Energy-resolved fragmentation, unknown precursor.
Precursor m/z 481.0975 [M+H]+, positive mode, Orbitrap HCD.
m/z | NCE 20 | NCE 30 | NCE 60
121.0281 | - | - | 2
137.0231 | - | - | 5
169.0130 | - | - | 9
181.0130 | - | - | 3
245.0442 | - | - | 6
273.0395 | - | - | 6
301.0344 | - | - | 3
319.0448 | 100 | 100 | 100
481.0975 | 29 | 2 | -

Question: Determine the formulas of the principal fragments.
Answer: 319.0448 C15H11O8+
Question: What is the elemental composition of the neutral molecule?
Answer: C21H20O13
Question: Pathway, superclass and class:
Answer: Shikimates and Phenylpropanoids > Flavonoids > Flavonols
Question: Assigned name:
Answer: Gossypin
Question: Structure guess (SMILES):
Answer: O=c1c(O)c(-c2ccc(O)c(O)c2)oc2c(OC3OC(CO)C(O)C(O)C3O)c(O)cc(O)c12
Question: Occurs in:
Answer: Phedimus kamtschaticus
